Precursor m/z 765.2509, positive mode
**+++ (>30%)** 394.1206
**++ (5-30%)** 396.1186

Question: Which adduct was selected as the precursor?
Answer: [2M+Na]+
Question: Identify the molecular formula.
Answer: C19H21N3O3S
Question: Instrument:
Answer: Bruker timsTOF Pro 2
Question: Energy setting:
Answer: 20 eV
Question: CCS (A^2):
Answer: 271.0
